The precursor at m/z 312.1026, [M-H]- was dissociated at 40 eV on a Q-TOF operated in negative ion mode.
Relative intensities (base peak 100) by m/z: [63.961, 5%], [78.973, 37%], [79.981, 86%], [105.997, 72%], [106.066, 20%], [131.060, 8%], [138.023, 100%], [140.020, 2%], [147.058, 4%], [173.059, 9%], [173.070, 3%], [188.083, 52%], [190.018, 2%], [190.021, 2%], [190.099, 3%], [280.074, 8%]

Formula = C13H19N3O4S
Fragments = 280.074 C12H14N3O3S-; 188.083 C10H10N3O-; 138.023 C3H8NO3S-; 131.060 C8H7N2-; 106.066 C7H8N-; 105.997 C2H4NO2S-; 79.981 H2NO2S-; 78.973 HNO2S-
Neutral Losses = CH4O (methanol) to 280.074
Groups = lactam, methoxy, sulfonamide, pyridine
Smiles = COCCS(=O)(=O)NC1CC(=O)N(C)C1c1cccnc1
